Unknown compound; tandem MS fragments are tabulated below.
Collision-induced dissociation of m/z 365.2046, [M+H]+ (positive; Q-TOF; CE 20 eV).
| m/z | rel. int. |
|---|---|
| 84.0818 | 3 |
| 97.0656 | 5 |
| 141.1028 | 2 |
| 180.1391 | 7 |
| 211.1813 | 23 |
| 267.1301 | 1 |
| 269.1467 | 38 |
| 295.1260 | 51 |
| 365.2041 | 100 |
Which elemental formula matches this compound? C20H26F2N2O2
Enter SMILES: CC(C(=O)N1CCCC(N(C)C(=O)Cc2ccc(F)c(F)c2)C1)C1CC1
